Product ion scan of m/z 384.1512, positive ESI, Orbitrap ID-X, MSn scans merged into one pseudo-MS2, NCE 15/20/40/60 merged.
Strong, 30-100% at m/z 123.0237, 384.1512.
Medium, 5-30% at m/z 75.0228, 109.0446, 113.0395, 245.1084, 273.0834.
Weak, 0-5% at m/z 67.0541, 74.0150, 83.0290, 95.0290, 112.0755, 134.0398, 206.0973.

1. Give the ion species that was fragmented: [M+H]+
2. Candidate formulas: C18H23ClF5N (0.0 ppm), C21H19F2N3O2 (-1.6 ppm), C17H26N3O3PS (+1.8 ppm), C10H22ClN9O5 (+1.8 ppm), C13H27Cl2N7S (+3.5 ppm); 51 CHNOPSFCl formulas within 5 ppm
3. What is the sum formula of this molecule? C21H19F2N3O2
4. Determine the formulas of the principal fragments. 245.1084 C14H14FN2O+; 123.0237 C7H4FO+; 109.0446 C7H6F+; 75.0228 C6H3+
5. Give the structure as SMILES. O=C(c1ccc(F)cc1)N1CCCC(c2nnc(Cc3ccc(F)cc3)o2)C1
